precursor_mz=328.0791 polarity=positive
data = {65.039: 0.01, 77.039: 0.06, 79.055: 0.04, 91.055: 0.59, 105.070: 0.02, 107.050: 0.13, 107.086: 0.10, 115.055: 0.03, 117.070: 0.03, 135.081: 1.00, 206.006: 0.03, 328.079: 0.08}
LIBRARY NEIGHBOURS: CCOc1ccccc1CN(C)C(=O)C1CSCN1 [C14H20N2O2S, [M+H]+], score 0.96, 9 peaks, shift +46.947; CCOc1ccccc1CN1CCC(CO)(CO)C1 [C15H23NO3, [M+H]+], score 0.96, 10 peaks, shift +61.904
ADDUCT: [M+H]+
FORMULA: C13H17N3O3S2
SMILES: c1cccc(CNc2nc(C)c(S(N)(=O)=O)s2)c1OCC
INSTRUMENT: Bruker timsTOF Pro 2
COLLISION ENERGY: 20/40/60 eV combined
CCS: 172.7
